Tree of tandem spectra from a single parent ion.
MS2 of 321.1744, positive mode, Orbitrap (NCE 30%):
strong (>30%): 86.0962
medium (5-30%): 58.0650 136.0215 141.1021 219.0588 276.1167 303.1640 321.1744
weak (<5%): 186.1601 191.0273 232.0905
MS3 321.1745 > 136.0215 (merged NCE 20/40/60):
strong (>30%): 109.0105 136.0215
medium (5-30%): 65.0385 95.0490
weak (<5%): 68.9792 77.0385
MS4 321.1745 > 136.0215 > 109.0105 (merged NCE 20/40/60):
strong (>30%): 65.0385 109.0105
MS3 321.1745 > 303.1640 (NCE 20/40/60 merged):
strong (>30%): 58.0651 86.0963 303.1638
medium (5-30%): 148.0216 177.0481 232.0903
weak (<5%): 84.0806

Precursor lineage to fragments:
C16H25N4OS+ -(C9H19N3O)-> C7H6NS+ -(CHN)-> C6H5S+
C16H25N4OS+ -(H2O)-> C16H23N4S+
adduct: [M+H]+
formula: C16H24N4OS
smiles: CN(C)CCCNCCCNC(=O)c1nc2ccccc2s1
name: N-(3-{[3-(dimethylamino)propyl]amino}propyl)-1,3-benzothiazole-2-carboxamide
